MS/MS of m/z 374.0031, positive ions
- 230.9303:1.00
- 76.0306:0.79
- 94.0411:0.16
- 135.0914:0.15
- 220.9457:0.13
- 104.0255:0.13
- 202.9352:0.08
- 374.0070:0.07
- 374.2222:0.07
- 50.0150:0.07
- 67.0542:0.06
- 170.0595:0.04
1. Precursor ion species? [M+H]+
2. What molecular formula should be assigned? C17H12INO
3. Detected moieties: ketone, benzene ring
4. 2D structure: O=C(c1ccc(I)cc1)c1c[nH]cc1-c1ccccc1
5. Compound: (4-iodophenyl)(4-phenyl-1H-pyrrol-3-yl)methanone
6. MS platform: Orbitrap ID-X, MSn scans merged into one pseudo-MS2
7. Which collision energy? NCE 20/30/40/60 merged
